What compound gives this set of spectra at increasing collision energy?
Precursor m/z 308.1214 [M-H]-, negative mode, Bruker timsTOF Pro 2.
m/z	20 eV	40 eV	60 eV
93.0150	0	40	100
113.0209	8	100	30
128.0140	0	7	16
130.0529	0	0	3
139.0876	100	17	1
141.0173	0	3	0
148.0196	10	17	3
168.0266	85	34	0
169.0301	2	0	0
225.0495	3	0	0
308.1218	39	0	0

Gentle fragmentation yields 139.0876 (C7H11N2O-) as the main ion, while stronger fragmentation makes 93.0150 (C6H2F-) the main ion.
Major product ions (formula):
168.0266 C8H4F2NO-, 139.0876 C7H11N2O-, 128.0140 C8H2NO-, 113.0209 C6H3F2-, 93.0150 C6H2F-
Empirical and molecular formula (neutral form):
C15H17F2N3O2
Which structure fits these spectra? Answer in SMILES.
O=C1CN(C(=O)NCc2cc(F)ccc2F)CN1CC1CC1
Name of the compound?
3-(cyclopropylmethyl)-N-[(2,5-difluorophenyl)methyl]-4-oxoimidazolidine-1-carboxamide
